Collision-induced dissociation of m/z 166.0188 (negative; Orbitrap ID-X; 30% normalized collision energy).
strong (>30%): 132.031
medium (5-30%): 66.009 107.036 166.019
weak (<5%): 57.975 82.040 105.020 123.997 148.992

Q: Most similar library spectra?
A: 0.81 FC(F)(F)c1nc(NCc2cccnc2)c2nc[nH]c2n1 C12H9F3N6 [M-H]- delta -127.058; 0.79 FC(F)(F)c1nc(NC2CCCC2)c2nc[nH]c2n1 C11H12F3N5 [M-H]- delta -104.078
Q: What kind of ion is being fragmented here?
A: [M-H]-
Q: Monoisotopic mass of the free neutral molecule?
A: 167.0266
Q: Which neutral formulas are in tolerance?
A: C4H7ClFN3O (-0.5 ppm), C5H5N5S (-2.9 ppm), C6H11Cl2N (-4.7 ppm)
Q: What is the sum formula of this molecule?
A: C5H5N5S
Q: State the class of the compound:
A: Organoheterocyclic compounds > Imidazopyrimidines > Purines and purine derivatives
Q: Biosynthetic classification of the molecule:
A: Alkaloids / Pseudoalkaloids
Q: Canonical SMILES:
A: Nc1nc(S)c2[nH]cnc2n1
Q: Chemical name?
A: 6-Thioguanine
Q: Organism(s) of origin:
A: Paris polyphylla
